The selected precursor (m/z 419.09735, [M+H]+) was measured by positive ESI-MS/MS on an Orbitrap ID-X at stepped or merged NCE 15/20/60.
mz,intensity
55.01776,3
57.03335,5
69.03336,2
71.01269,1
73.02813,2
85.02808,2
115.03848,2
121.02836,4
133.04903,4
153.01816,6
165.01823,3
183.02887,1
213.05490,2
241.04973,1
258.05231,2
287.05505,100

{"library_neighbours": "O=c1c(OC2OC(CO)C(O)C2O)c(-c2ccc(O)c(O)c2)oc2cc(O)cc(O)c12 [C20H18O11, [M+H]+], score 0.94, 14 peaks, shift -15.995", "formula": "C20H18O10", "neutral_losses": "C5H8O4 (an anhydropentose) to 287.05505", "diagnostic_ions": "153.01816 = flavonoid A-ring RDA ion (1,3A+)", "np_class": "Shikimates and Phenylpropanoids > Flavonoids", "groups": "phenol, alcohol, benzene ring", "smiles": "O=c1c(OC2OC(CO)C(O)C2O)c(-c2ccc(O)cc2)oc2cc(O)cc(O)c12", "name": "Juglanin"}
